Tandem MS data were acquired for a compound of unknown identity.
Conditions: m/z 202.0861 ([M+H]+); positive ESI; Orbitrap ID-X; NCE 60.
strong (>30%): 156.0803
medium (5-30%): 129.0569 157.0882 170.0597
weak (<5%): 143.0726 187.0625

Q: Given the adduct [M+H]+, what is the neutral mass? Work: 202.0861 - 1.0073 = 201.0788 Da.
Even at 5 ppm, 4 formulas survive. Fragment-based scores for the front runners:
C12H11NO2 -0.8 ppm, 100%
C4H13ClFN5O -2.2 ppm, 10%
C7H12ClN5 +3.5 ppm, 0%
C5H11N7S -4.2 ppm, 0%
C4H13ClFN5O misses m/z 156.0803; C12H11NO2 gets it as C11H10N+.
Top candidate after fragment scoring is C12H11NO2 at -0.8 ppm with RDBE 8.
Subformula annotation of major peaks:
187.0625 C11H9NO2+, loss of a methyl radical (CH3)
170.0597 C11H8NO+, loss of CH4O
157.0882 C11H11N+, loss of CHO2
156.0803 C11H10N+, loss of formic acid (or H2O + CO) (CH2O2)
143.0726 C10H9N+, loss of C2H3O2
129.0569 C9H7N+, loss of C3H5O2
Give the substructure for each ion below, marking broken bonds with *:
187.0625 *C(C(=O)O)c1cnc2ccccc2c1
170.0597 *C(=O)C(*)c1cnc2ccccc2c1
157.0882 *C(C)c1cnc2ccccc2c1
156.0803 *C(C)c1cnc2ccccc2c1
The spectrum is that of 2-(quinolin-3-yl)propanoic acid, C12H11NO2, SMILES CC(C(=O)O)c1cnc2ccccc2c1.
